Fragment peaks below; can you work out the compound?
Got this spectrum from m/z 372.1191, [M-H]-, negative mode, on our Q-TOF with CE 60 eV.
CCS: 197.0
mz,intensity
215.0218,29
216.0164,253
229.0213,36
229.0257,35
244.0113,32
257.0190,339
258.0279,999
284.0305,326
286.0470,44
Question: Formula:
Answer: C19H20FN3O2S
Question: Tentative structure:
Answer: CC1CN(Cc2nc3cc(-c4ccc(F)cc4)sc3c(=O)[nH]2)CC(C)O1
